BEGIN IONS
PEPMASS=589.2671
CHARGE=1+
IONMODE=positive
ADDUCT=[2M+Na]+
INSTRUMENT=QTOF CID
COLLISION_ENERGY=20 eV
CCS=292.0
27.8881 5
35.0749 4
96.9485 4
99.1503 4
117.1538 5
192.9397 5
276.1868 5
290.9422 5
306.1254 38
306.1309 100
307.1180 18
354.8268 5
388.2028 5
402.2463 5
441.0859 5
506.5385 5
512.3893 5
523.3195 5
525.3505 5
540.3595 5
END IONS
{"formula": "C15H19F2NO2", "precursor_ion": "C30H38F4N2NaO4+", "smiles": "COC1C(C)C(NC(=O)c2cc(F)cc(F)c2)C1(C)C", "name": "3,5-difluoro-N-(3-methoxy-2,2,4-trimethylcyclobutyl)benzamide"}
